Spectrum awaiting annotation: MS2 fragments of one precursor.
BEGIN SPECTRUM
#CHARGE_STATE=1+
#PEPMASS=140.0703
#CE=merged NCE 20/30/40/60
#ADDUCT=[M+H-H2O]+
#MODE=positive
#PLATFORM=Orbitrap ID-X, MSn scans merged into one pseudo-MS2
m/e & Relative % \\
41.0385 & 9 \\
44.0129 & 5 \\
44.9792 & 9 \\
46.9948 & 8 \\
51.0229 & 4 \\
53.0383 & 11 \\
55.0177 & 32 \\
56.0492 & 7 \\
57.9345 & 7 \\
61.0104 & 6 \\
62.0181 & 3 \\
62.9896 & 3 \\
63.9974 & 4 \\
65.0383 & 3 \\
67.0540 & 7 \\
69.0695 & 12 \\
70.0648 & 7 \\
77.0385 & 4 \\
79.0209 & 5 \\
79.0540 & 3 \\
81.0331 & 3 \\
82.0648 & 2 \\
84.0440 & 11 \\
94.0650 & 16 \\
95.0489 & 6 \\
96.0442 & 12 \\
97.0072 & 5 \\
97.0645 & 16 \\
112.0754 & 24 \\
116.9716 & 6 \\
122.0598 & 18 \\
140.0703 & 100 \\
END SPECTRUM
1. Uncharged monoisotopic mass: 157.0739
2. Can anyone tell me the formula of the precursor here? C7H10NO2+
3. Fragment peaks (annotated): 122.0598 C7H8NO+; 112.0754 C6H10NO+; 97.0645 C6H9O+; 94.0650 C6H8N+; 55.0177 C3H3O+
4. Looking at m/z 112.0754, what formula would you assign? C6H10NO+
5. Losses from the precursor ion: H2O (water) to 122.0598; CO (carbon monoxide) to 112.0754; CHNO (isocyanic acid) to 97.0645; CH2O2 (formic acid (or H2O + CO)) to 94.0650
6. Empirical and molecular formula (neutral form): C7H11NO3
7. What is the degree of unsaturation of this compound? 3
8. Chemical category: Organoheterocyclic compounds / Pyrrolidines
9. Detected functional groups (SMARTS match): carboxylic acid, lactam
10. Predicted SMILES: O=C(O)CCC1CCC(=O)N1
11. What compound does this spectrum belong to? 3-(5-oxopyrrolidin-2-yl)propanoic acid
